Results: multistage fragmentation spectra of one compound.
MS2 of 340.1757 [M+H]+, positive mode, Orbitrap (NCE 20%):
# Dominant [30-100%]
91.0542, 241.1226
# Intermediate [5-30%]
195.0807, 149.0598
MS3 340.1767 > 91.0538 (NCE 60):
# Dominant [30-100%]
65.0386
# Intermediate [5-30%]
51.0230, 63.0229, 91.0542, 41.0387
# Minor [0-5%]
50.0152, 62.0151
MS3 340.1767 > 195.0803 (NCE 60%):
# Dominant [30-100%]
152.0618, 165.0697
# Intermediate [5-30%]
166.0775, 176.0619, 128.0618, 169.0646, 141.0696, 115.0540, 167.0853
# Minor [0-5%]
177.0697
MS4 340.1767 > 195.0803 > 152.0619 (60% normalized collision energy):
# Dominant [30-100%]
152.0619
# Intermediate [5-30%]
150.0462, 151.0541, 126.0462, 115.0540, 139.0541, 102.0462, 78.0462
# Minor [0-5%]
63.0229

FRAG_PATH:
C18H22N5O2+ -(C11H15N5O2)-> C7H7+
C18H22N5O2+ -(C4H11N5O)-> C14H11O+ -(C2H3O)-> C12H8+
Molecular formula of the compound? C18H21N5O2
Translate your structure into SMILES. CCOc1cc(CNc2nnnn2C)ccc1OCc1ccccc1
Annotated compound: N-[4-(benzyloxy)-3-ethoxybenzyl]-1-methyl-1H-tetrazol-5-amine
